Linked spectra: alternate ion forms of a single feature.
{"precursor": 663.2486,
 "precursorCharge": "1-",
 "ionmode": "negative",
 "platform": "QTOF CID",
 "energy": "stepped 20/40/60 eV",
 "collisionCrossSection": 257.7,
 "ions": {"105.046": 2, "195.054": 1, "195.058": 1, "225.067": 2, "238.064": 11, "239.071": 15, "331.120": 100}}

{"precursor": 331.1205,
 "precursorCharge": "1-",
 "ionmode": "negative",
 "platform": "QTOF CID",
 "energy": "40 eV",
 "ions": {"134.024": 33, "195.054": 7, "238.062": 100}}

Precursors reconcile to 332.1279 from 663.2486 as [2M-H]-, 332.1278 from 331.1205 as [M-H]-.
Formula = C19H16N4O2
Fragments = from the [M-H]- precursor, 238.062 C13H8N3O2-, 134.024 C7H4NO2-
Smiles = Cn1cc(C#N)cc1C(=O)Nc1cccc(OCc2ccncc2)c1
Name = 4-cyano-1-methyl-N-{3-[(pyridin-4-yl)methoxy]phenyl}-1H-pyrrole-2-carboxamide
